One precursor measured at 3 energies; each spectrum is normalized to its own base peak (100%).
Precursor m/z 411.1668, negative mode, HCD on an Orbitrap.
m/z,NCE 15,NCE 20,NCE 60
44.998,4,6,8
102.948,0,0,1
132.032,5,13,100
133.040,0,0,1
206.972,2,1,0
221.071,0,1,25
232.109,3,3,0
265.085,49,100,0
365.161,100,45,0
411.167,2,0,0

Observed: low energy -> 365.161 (C20H21N4O3-) base peak; high energy -> 132.032 (C7H4N2O-) base peak.
- Determine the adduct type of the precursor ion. [M+HCOO]-
- Main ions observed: 365.161 C20H21N4O3-; 132.032 C7H4N2O-
- Elemental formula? C20H22N4O3
- Identify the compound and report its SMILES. O=C(NCc1ccccc1)Nc1ccc2onc(CN3CCOCC3)c2c1
